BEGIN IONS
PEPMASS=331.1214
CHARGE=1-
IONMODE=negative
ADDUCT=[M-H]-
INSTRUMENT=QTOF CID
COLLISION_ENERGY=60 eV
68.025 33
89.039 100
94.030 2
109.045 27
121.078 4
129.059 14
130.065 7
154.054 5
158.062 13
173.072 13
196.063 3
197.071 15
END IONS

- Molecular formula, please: C16H17FN4O3
- Deduced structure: Fc1ccc(C)cc1C(=O)NC1CC(C(=O)O)CC1n1ccnn1
